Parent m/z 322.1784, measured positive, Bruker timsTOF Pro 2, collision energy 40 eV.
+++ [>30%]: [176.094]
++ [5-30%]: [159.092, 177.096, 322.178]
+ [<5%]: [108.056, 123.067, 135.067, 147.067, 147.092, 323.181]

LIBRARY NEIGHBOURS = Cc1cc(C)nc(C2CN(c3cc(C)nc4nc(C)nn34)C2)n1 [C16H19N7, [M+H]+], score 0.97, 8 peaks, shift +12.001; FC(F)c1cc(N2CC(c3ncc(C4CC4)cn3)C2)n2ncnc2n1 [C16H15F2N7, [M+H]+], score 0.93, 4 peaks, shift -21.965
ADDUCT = [M+H]+
NEUTRAL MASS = 321.1702
CANDIDATE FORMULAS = C15H28ClNO4 (+1.4 ppm), C17H19N7 (+2.9 ppm), C11H21F2N7O2 (-4.2 ppm), C16H26F3NS (-8.4 ppm), C18H24FNO3 (-9.0 ppm); 26 CHNOPSFCl formulas within 10 ppm
FORMULA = C17H19N7
FRAGMENTS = 176.094 C8H10N5+; 159.092 C10H11N2+; 147.092 C9H11N2+
SMILES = Cc1cc(N2CC(c3ncc(C4CC4)cn3)C2)n2nc(C)nc2n1
